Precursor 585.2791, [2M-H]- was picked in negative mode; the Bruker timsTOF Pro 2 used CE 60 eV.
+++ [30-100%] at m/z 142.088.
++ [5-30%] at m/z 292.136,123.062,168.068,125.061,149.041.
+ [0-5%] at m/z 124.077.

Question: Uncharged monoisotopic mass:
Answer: 293.1427
Question: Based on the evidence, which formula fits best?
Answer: C16H20FNO3
Question: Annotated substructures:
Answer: carboxylic acid, amide, benzene ring, aryl fluoride
Question: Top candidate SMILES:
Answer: Cc1ccc(F)c(CC(=O)NC2CCC(C(=O)O)CC2)c1
